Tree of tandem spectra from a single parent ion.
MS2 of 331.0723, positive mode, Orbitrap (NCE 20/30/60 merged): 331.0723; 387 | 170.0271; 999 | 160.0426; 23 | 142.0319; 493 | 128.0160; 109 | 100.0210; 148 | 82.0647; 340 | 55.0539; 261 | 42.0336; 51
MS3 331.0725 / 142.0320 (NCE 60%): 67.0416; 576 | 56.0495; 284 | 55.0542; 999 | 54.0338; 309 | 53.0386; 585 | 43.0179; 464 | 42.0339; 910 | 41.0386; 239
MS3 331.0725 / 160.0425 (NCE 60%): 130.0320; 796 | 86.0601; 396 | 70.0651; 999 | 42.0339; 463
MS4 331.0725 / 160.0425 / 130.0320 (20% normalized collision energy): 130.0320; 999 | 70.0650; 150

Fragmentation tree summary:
C14H14F3N2O2S+, minus C8H6F3NO gives C6H8NOS+
{"adduct": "[M+H]+", "formula": "C14H13F3N2O2S", "smiles": "Cc1nc(SCC(=O)Nc2cccc(C(F)(F)F)c2)oc1C"}
